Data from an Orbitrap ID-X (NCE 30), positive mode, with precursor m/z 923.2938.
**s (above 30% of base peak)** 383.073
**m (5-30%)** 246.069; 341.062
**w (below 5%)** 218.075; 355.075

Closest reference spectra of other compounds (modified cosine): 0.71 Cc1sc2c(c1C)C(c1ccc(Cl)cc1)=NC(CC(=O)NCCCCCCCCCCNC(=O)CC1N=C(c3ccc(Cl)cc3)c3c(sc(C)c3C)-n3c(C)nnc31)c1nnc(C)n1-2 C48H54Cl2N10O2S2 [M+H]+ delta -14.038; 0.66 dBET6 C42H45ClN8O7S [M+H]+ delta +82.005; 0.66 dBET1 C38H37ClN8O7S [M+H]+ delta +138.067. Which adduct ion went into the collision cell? [M+H]+. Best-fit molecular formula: C46H47ClN8O9S. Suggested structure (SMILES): Cc1sc2c(c1C)C(c1ccc(Cl)cc1)=NC(CC(=O)Nc1ccc(OCCOCCOCCOCCNc3cccc4c3C(=O)N(C3CCC(=O)NC3=O)C4=O)cc1)c1nnc(C)n1-2.
